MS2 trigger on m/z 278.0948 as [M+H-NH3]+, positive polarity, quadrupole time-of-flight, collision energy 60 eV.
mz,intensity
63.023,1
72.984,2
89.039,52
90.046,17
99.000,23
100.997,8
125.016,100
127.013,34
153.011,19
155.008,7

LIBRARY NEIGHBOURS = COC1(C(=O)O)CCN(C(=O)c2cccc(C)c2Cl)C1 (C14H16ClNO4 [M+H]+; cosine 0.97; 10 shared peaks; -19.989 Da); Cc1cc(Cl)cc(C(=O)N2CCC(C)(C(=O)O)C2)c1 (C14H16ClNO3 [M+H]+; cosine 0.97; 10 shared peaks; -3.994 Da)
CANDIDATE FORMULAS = C15H19ClN2O2 (+1.9 ppm), C7H17F3N4O5 (-3.5 ppm), C11H12F2N8 (-4.2 ppm), C11H17F3N4S (+5.0 ppm), C10H19FN4O3S (-7.2 ppm); 33 CHNOPSFCl formulas within 10 ppm
FORMULA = C15H19ClN2O2
DIAGNOSTIC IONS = 125.016 = chlorobenzyl
SMILES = Cc1cccc(C(=O)N(C)C2(C(N)=O)CCCC2)c1Cl
